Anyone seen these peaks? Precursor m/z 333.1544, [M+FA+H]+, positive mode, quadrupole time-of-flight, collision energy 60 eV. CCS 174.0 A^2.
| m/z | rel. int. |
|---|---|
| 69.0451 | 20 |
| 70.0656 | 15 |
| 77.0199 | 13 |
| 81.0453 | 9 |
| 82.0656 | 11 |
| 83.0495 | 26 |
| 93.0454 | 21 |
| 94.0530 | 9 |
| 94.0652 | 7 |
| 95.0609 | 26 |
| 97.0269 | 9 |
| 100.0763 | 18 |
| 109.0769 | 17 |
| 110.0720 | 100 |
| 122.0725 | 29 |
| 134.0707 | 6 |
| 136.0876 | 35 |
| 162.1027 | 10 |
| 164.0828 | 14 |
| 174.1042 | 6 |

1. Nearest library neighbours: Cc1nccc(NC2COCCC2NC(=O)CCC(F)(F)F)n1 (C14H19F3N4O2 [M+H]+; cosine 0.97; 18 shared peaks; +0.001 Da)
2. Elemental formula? C15H18N4O2
3. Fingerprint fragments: 70.0656 = pyrrolinium (proline/pyrrolidine immonium)
4. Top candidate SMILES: c1cncc(OC2CCN(c3cc(OCC)ncn3)C2)c1
